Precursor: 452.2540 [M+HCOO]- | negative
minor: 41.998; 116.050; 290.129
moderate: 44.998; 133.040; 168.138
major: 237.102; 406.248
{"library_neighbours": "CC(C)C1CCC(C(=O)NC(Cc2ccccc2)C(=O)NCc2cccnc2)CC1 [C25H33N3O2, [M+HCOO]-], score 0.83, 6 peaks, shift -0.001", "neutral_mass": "407.2573", "candidate_formulas": "C18H30FN9O (+0.2 ppm), C21H29N9 (+3.0 ppm), C13H30F5N9 (+3.3 ppm), C25H33N3O2 (-3.6 ppm); 17 CHNOPSFCl formulas within 5 ppm", "formula": "C25H33N3O2", "fragments": "406.248 C25H32N3O2-, 237.102 C15H13N2O-, 168.138 C10H18NO-, 133.040 C7H5N2O-, 41.998 CNO-", "diagnostic_ions": "41.998 = cyanate", "groups": "amide; benzene ring; pyridine", "smiles": "C(NC(=O)C(Cc1ccccc1)NC(=O)C1CCC(C(C)C)CC1)c1ccccn1", "instrument": "Orbitrap ID-X, MSn scans merged into one pseudo-MS2", "collision_energy": "NCE 15/20/40/60 merged"}
